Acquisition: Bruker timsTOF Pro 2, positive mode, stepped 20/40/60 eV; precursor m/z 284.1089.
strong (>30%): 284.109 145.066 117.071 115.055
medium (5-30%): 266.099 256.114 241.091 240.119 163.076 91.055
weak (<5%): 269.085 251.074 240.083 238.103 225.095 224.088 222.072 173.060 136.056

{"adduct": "[M+H]+", "fragments": "266.099 C17H13FNO+; 256.114 C16H15FNO+; 240.119 C16H15FN+", "formula": "C17H14FNO2", "smiles": "CC1(C)C(=O)N(c2ccccc2F)C(=O)c2ccccc21", "name": "2-(2-fluorophenyl)-4,4-dimethyl-1,2,3,4-tetrahydroisoquinoline-1,3-dione"}
